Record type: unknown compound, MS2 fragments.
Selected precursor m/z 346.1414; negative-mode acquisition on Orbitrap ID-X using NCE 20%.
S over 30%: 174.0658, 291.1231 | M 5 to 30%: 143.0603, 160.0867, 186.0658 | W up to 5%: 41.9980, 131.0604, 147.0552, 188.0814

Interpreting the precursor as [M-H]- gives M = 346.1414 + 1.0073, i.e. 347.1487 Da.
We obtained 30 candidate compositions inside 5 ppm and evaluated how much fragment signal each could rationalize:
C10H21N9O3S -0.4 ppm, 88%
C17H21N3O5 +1.6 ppm, 80%
C18H17N7O -2.3 ppm, 100%
C12H22ClF4N5 -3.8 ppm, 79%
Given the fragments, C18H17N7O is the most plausible formula (-2.3 ppm; RDBE 14).
Can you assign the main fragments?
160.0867 C9H10N3-, loss of C9H6N4O
143.0603 C9H7N2-, loss of C9H9N5O
Explained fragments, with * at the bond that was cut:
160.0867 *NCCc1nc2ccccc2[nH]1
143.0603 *CCc1nc2ccccc2[nH]1
This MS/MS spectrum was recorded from O=C(NCCc1nc2ccccc2[nH]1)C(c1ccccc1)n1cnnn1, which has the formula C18H17N7O.
Identify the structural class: Benzenoids > Benzene and substituted derivatives > Phenylacetamides
